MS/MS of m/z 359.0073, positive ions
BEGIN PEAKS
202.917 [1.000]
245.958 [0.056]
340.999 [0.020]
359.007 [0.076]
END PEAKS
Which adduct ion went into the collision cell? [M+H]+. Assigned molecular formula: C13H15BrN2O3S. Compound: 3-bromo-N-[2,5-dioxo-1-(propan-2-yl)pyrrolidin-3-yl]-4-methylthiophene-2-carboxamide. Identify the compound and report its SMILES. Brc1c(C)csc1C(=O)NC1CC(=O)N(C(C)C)C1=O. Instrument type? Bruker timsTOF Pro 2. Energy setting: 20 eV. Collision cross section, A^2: 170.0.
